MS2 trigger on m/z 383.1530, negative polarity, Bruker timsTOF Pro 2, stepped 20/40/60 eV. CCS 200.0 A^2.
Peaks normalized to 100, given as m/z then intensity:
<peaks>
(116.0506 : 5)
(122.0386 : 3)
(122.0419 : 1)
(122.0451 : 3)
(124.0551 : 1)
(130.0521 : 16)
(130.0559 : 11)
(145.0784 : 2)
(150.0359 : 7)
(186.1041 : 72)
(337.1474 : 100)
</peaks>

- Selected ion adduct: [M+HCOO]-
- Neutral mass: 338.1543
- Which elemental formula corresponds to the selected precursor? C20H20FN4O3-
- For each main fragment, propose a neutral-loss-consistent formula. 337.1474 C19H18FN4O-, 186.1041 C11H12N3-, 150.0359 C8H5FNO-
- Peak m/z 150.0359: C8H5FNO-
- Which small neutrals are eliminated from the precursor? CH2O2 (formic acid from the adduct) to 337.1474
- Based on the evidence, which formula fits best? C19H19FN4O
- Compute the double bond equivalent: 12
- Substructure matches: urea, benzene ring, pyrazole, aryl fluoride
- 2D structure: Cc1nn(-c2ccccc2)c(C)c1NC(=O)NCc1ccc(F)cc1
- Compound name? 3-(3,5-dimethyl-1-phenyl-1H-pyrazol-4-yl)-1-[(4-fluorophenyl)methyl]urea
